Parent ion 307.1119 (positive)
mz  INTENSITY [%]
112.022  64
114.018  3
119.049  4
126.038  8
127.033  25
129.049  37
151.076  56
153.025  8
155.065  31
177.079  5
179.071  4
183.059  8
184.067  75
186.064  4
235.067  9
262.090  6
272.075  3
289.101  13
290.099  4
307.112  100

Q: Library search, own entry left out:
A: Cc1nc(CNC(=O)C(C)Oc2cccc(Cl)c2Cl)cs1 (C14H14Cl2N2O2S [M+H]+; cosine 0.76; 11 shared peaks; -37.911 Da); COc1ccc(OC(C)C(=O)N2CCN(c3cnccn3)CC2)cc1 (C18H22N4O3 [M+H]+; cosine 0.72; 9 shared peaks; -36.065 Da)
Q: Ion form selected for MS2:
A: [M+H]+
Q: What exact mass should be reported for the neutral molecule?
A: 306.1038
Q: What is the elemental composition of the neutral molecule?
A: C15H18N2O3S
Q: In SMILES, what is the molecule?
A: COc1ccc(OC(C)C(=O)NCc2nc(C)cs2)cc1
Q: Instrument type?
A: Bruker timsTOF Pro 2
Q: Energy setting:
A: 20 eV
Q: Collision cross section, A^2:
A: 173.5
